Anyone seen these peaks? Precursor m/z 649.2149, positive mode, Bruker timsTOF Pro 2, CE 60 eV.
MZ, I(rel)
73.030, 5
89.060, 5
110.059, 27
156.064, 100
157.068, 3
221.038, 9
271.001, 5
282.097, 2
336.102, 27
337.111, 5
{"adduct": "[2M+Na]+", "neutral_mass": "313.1126", "formula": "C15H17F2NO4", "precursor_ion": "C30H34F4N2NaO8+", "groups": "carboxylic acid; amide; methoxy; benzene ring; aryl fluoride", "smiles": "COCCN(CC(=O)O)C(=O)C1CC1c1c(F)cccc1F", "name": "2-{1-[2-(2,6-difluorophenyl)cyclopropyl]-N-(2-methoxyethyl)formamido}acetic acid"}
